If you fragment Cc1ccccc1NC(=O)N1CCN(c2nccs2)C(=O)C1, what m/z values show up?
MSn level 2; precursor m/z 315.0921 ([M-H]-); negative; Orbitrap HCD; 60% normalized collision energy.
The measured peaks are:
# over 30%
99.0015 / 41.9980
# 5 to 30%
189.0654 / 182.0380 / 159.0920 / 148.0507 / 136.0217 / 124.0508 / 106.0656 / 97.9938 / 92.0248 / 82.0291 / 71.9909 / 70.0292 / 65.0139
